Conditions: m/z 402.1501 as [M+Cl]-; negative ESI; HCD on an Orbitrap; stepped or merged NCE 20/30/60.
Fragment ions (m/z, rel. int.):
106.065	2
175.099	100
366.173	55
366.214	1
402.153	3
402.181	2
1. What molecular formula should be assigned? C20H22FN5O
2. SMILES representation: c1(F)cccc(C2CC(NC(=O)Nc3ccc4nnc(C(C)C)n4c3)C2)c1
